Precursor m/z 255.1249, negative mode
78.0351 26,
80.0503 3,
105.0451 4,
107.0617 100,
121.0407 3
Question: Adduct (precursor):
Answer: [M-H]-
Question: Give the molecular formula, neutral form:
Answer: C14H16N4O
Question: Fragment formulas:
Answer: 107.0617 C6H7N2-, 105.0451 C6H5N2-, 78.0351 C5H4N-
Question: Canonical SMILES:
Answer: N(CCNC(=O)c1cccnc1)c1cc(C)ccn1
Question: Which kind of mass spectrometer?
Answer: Bruker timsTOF Pro 2
Question: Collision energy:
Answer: 40 eV
Question: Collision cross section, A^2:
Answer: 164.5
